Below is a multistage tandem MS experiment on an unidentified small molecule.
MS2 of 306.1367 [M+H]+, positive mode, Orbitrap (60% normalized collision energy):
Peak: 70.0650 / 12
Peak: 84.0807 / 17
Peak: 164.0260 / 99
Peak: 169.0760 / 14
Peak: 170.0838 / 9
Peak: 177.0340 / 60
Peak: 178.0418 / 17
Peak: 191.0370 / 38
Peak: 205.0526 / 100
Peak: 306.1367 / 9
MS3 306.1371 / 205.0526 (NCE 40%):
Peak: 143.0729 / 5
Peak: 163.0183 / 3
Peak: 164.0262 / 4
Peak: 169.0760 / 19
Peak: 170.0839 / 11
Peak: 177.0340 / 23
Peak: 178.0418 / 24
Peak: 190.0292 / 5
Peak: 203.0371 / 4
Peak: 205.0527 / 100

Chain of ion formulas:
C16H21ClN3O+, minus C5H11NO gives C11H10ClN2+
{"formula": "C16H20ClN3O", "smiles": "OCCCN1CCN(c2ccnc3cc(Cl)ccc23)CC1"}
